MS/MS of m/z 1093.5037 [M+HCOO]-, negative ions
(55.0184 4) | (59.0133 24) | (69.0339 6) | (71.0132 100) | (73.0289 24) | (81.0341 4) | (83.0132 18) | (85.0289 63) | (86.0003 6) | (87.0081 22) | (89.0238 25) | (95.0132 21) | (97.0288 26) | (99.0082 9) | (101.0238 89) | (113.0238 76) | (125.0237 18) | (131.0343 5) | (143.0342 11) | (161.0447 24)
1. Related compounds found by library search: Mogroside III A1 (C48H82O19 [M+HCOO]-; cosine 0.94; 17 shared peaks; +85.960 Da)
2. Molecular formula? C50H80O23
3. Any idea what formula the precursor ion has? C51H81O25-
4. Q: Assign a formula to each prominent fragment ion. 113.0238 C5H5O3-, 101.0238 C4H5O3-, 71.0132 C3H3O2-
5. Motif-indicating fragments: 113.0238 = hexuronic-acid or hexose ring fragment, 59.0133 = acetate or sugar cross-ring ion
6. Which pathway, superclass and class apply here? Terpenoids; Steroids
7. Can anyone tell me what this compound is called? Terrestrosin D
8. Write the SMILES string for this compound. CC1CCC2(OC1)OC1CC3C4CCC5CC(OC6OC(CO)C(OC7OC(CO)C(O)C(OC8OCC(O)C(O)C8O)C7OC7OC(CO)C(O)C(O)C7O)C(O)C6O)CCC5(C)C4CC(=O)C3(C)C1C2C
9. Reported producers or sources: Tribulus terrestris, Chlorophytum malayense, Hosta sieboldii and others
10. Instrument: Orbitrap ID-X
11. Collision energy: NCE 60
